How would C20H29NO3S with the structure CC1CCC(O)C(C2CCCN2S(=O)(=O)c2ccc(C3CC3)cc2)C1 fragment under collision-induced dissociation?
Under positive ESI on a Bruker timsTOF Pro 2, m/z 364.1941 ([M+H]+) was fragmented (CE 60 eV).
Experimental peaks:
+++ 30-100%: 91.0545, 115.0547. ++ 5-30%: 117.0702. + 0-5%: 77.0389, 79.0545, 81.0702, 89.0388, 93.0701, 95.0858, 96.0813, 105.0702, 122.0964.
